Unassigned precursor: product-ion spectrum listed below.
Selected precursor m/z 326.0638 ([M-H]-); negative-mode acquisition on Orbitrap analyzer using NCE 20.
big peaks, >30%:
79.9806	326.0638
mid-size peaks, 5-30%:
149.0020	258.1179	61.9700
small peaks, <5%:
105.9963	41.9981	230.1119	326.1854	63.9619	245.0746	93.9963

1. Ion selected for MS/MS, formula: C13H16N3O3S2-
2. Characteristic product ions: 41.9981 = cyanate
3. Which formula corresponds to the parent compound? C13H17N3O3S2
4. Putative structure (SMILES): Cc1ccc(C)n1-c1sccc1C(=O)NCCS(N)(=O)=O
